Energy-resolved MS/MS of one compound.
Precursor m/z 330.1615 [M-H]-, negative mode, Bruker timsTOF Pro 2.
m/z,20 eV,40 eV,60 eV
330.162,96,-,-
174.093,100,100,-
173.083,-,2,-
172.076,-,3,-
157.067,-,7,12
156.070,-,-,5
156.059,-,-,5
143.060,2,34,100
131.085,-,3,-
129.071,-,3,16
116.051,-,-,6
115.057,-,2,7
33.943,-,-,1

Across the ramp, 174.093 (C11H12NO-) is the base peak at the low end and 143.060 (C9H7N2-) at the high end.
Q: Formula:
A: C21H21N3O
Q: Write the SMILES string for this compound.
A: Cc1ccccc1C1CC1C(=O)NCc1ncc(-c2ccccc2)[nH]1
